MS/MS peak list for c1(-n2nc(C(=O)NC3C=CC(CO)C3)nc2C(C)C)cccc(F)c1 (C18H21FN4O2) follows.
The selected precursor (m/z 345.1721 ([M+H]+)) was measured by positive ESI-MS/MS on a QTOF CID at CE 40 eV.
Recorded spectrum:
Peak,mass/charge,INTENSITY,label
1,77.039,4,C6H5+
2,79.055,9,C6H7+
3,107.030,3,
4,135.036,6,
5,163.031,4,
6,232.089,100,C12H11FN3O+
7,249.114,9,C12H14FN4O+
8,250.099,3,
